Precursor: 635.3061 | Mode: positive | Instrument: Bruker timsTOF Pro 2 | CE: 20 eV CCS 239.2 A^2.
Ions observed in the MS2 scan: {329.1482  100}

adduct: [2M+Na]+
formula: C16H22N2O4
fragments: 329.1482 C16H22N2NaO4+
